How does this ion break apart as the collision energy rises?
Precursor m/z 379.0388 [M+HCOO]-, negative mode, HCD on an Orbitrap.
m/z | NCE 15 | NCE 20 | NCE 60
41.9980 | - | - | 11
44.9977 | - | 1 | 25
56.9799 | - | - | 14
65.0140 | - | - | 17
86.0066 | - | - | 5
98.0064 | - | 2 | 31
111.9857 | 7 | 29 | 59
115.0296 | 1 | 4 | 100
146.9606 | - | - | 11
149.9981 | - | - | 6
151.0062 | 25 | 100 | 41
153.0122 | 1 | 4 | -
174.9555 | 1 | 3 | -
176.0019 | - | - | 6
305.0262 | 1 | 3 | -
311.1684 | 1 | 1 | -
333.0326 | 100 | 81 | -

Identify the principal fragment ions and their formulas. 333.0326 C13H10ClN6OS-, 98.0064 C4H4NS-, 41.9980 CNO-. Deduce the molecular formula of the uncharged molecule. C13H11ClN6OS. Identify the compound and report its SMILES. Cc1ncc(CNC(=O)c2ccc(-n3cnnn3)cc2Cl)s1.
